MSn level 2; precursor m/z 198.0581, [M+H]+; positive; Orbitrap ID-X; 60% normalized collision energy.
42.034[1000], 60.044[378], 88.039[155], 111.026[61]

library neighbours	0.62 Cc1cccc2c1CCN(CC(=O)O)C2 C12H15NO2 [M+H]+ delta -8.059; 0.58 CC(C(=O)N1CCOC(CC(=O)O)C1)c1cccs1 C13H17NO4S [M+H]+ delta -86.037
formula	C9H11NO2S
fragments	88.039 C3H6NO2+; 60.044 C2H6NO+; 42.034 C2H4N+
groups	carboxylic acid; tertiary amine; thiophene
smiles	OC(=O)CN1CCc2sccc2C1
